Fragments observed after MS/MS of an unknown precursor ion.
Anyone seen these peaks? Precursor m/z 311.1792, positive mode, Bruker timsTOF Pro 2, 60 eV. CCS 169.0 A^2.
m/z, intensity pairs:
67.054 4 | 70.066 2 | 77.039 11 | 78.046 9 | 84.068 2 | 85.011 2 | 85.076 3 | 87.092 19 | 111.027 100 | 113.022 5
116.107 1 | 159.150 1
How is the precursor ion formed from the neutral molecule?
[M+H]+
MolecularFormula:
C16H26N2O2S
What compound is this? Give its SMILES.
c1cc(CCC(=O)N2CCN(C(CC)CO)CC2)sc1C
Annotated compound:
1-[4-(1-hydroxybutan-2-yl)piperazin-1-yl]-3-(5-methylthiophen-2-yl)propan-1-one
